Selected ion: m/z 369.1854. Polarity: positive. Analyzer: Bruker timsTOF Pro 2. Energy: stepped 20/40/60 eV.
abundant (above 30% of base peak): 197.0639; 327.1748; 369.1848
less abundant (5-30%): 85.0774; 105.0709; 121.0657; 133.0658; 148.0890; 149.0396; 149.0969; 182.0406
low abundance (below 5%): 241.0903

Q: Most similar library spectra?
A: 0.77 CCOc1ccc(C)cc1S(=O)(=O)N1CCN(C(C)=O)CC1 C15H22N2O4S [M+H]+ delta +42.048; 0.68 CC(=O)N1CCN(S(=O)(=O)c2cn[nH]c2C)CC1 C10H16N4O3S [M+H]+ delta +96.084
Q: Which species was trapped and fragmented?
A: [M+H]+
Q: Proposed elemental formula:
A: C18H28N2O4S
Q: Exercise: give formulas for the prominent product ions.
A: 327.1748 C16H27N2O3S+, 197.0639 C10H13O2S+, 182.0406 C9H10O2S+
Q: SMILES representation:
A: CCOc1ccc(C(C)(C)C)cc1S(=O)(=O)N1CCN(C(C)=O)CC1
